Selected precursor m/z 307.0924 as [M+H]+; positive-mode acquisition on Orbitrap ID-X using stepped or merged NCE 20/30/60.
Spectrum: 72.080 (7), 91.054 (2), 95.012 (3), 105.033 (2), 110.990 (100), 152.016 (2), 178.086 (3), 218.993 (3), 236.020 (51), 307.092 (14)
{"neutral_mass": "306.0861", "precursor_ion": "C15H19N2OS2+", "fragments": "236.020 C11H10NOS2+, 110.990 C5H3OS+, 72.080 C4H10N+", "neutral_losses": "C4H9N (pyrrolidine) to 236.020", "formula": "C15H18N2OS2", "rdbe": "8", "groups": "amide, tertiary amine, pyrrolidine, thiophene", "smiles": "O=C(NCC(c1ccsc1)N1CCCC1)c1cccs1"}
